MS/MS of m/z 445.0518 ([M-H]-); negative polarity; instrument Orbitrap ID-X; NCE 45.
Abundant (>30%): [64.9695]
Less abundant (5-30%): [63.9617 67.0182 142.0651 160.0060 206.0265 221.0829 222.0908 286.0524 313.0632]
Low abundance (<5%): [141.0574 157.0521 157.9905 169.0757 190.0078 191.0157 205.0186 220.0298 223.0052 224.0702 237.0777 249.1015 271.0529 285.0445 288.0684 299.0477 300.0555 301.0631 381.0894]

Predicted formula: C20H18N2O6S2
Molecular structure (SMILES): O=S(=O)(NCc1ccco1)c1cccc2c(S(=O)(=O)NCc3ccco3)cccc12
